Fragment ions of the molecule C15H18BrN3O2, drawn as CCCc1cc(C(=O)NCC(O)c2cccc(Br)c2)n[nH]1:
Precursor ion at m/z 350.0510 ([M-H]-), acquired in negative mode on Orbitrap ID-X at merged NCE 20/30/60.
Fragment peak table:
{"masses": [41.9982,78.9187,84.0089,109.0769,152.0822,166.0980,194.0927,350.0503],
 "heights": [0.30,0.64,0.11,0.20,0.89,0.12,0.59,1.00],
 "annotation": ["CNO-","Br-","C3H2NO2-","C6H9N2-","C7H10N3O-","C8H12N3O-","C9H12N3O2-","C15H17BrN3O2-"]}
